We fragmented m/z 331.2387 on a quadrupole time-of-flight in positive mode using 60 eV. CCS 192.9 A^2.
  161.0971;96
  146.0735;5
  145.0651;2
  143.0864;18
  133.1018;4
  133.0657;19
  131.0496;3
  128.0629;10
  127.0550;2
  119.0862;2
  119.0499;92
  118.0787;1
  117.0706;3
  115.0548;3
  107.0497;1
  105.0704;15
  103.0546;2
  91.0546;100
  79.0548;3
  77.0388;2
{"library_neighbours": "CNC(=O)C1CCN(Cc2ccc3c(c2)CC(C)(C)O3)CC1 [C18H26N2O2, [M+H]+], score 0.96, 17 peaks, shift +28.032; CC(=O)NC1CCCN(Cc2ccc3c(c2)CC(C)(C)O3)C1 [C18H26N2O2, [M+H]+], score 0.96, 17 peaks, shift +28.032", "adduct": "[M+H]+", "neutral_mass": "330.2307", "formula": "C20H30N2O2", "fragments": "161.0971 C11H13O+; 119.0499 C8H7O+; 91.0546 C7H7+", "rdbe": "7", "smiles": "CCCC(=O)NC1CCCN(Cc2ccc3c(c2)CC(C)(C)O3)C1"}
